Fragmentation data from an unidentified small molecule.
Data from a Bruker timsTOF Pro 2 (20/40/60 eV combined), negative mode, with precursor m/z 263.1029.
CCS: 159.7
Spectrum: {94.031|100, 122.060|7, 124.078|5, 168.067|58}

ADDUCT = [M-H]-
NEUTRAL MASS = 264.1110
PRECURSOR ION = C13H15N2O4-
FRAGMENTS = 168.067 C8H10NO3-, 124.078 C7H10NO-, 122.060 C7H8NO-, 94.031 C5H4NO-
FORMULA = C13H16N2O4
RDBE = 7
GROUPS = carboxylic acid; amide; pyridine; pyrrolidine
SMILES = O=C(O)C1CCCN1C(=O)CCn1ccccc1=O
NAME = 1-[3-(2-oxo-1,2-dihydropyridin-1-yl)propanoyl]pyrrolidine-2-carboxylic acid
